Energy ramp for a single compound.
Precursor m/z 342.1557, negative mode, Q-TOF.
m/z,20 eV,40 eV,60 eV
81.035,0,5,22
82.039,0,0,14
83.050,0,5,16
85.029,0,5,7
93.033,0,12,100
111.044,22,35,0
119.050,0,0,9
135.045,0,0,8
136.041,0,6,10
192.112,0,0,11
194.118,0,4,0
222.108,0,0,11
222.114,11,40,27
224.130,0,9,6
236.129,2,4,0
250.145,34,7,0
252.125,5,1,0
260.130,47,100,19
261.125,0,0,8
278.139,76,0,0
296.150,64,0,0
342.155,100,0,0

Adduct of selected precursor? [M+HCOO]-
Give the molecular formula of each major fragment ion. 296.150 C15H22NO5-, 278.139 C15H20NO4-, 260.130 C15H18NO3-, 250.145 C14H20NO3-, 222.114 C12H16NO3-, 111.044 C6H7O2-, 93.033 C6H5O-, 83.050 C5H7O-
Give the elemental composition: C15H23NO5
Candidate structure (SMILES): O=C(NC1CCCC2OCCC12)C1=CC(O)C(O)C(O)C1
